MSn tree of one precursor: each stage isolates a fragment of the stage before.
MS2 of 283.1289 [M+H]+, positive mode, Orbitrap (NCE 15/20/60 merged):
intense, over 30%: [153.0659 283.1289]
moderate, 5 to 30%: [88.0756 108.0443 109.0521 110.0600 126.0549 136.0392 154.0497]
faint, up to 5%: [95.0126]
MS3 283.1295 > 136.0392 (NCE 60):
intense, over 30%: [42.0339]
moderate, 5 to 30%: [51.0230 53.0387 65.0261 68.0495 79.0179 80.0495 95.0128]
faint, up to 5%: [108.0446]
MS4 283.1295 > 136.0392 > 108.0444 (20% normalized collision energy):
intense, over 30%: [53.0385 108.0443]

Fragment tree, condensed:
C13H19N2O5+ -(C6H13NO3)-> C7H6NO2+ -(CO)-> C6H6NO+
FORMULA: C13H18N2O5
SMILES: COCC(C)(CC(=O)O)NC(=O)c1ccc(=O)n(C)c1
